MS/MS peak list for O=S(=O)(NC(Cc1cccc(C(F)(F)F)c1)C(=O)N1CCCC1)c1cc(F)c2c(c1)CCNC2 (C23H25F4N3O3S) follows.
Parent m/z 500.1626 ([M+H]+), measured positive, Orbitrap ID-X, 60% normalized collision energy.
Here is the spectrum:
72.0805  100%
98.0597  18%
123.0602  46%
135.0477  35%
149.0634  17%
150.0711  46%
166.0663  55%
178.0776  19%
